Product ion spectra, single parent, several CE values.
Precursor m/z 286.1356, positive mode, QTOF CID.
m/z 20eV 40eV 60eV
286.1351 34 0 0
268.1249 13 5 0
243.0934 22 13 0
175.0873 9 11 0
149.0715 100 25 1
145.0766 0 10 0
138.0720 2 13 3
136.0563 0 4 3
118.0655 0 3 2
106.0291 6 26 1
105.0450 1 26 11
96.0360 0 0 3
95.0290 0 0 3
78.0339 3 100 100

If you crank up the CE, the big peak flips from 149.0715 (C8H9N2O+) to 78.0339 (C5H4N+).
- Adduct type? [M+H]+
- Exercise: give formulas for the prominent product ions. 268.1249 C16H15FN3+, 243.0934 C14H12FN2O+, 175.0873 C10H11N2O+, 149.0715 C8H9N2O+, 138.0720 C8H9FN+, 106.0291 C6H4NO+, 105.0450 C6H5N2+, 78.0339 C5H4N+
- What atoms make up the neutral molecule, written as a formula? C16H16FN3O
- Which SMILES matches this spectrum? O=C(c1ccccn1)N1CCN(c2ccc(F)cc2)CC1
- Compound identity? 1-(4-fluorophenyl)-4-(pyridine-2-carbonyl)piperazine
